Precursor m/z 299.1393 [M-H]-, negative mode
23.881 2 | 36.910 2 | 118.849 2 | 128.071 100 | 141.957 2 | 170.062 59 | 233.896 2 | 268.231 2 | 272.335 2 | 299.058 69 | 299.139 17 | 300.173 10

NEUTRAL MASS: 300.1474
FORMULA: C17H20N2O3
PRECURSOR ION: C17H19N2O3-
FRAGMENTS: 170.062 C11H8NO-; 128.071 C6H10NO2-
RDBE: 9
GROUPS: carboxylic acid; amide; benzene ring; indole; piperidine
SMILES: c12cc(C)ccc1c(CC(=O)N1CCCC(C(=O)O)C1)c[nH]2
INSTRUMENT: Bruker timsTOF Pro 2
COLLISION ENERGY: 20 eV
CCS: 177.6
